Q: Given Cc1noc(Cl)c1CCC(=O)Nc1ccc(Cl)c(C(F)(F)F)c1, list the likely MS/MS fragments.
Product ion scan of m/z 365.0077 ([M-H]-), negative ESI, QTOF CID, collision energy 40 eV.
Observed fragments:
108.044 / 8 (C6H6NO-); 194.000 / 41 (C7H4ClF3N-); 194.079 / 2; 194.983 / 92; 208.035 / 13; 217.003 / 9; 217.999 / 60 (C9H4ClF3N-); 225.032 / 13; 232.015 / 8 (C10H6ClF3N-); 244.012 / 4; 244.017 / 8 (C13H7ClNO2-); 245.013 / 19 (C12H6ClN2O2-); 246.998 / 7; 248.008 / 3; 250.034 / 4; 251.038 / 5; 260.009 / 6; 275.021 / 100; 288.008 / 18
CCS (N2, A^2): 185.9
